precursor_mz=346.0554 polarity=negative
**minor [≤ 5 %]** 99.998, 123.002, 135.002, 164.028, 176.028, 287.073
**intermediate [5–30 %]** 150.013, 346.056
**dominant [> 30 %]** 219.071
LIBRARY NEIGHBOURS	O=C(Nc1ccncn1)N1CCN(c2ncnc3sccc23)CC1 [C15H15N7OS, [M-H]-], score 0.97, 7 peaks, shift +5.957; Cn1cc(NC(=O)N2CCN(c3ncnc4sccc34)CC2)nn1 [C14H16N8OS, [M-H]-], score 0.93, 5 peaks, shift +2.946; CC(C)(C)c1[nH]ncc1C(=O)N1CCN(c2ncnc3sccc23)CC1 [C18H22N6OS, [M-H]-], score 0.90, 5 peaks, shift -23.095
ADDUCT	[M-H]-
NEUTRAL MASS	347.0623
FORMULA	C13H13N7OS2
GROUPS	urea; piperazine; thiophene; pyrimidine
SMILES	O=C(Nc1cnsn1)N1CCN(c2ncnc3sccc23)CC1
INSTRUMENT	Bruker timsTOF Pro 2
COLLISION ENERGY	20/40/60 eV combined
CCS	182.8
